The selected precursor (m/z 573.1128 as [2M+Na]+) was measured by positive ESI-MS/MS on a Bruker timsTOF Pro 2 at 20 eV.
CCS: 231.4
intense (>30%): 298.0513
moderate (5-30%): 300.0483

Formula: C14H13NO3S
Fragments: 298.0513 C14H13NNaO3S+
